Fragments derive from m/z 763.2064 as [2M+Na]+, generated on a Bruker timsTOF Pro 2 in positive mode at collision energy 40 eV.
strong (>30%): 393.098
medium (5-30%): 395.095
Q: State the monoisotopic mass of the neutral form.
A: 370.1084
Q: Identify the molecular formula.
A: C20H19ClN2O3
